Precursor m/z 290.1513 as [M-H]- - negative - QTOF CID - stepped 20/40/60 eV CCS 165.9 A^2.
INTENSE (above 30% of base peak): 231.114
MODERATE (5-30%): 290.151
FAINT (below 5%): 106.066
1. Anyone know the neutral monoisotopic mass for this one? 291.1583
2. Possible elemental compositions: C15H21N3O3 (+1.0 ppm), C8H21N9OS (-1.4 ppm), C12H22FN3O4 (-2.9 ppm), C10H21F4N3O2 (+5.4 ppm), C15H24ClF2N (+7.0 ppm); 14 CHNOPSFCl formulas within 10 ppm
3. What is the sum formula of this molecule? C15H21N3O3
4. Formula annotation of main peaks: 231.114 C13H15N2O2-; 106.066 C7H8N-
5. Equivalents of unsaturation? 7
6. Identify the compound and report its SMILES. NC(=O)CC1(O)CCCN(C(=O)c2cc[nH]c2C2CC2)C1
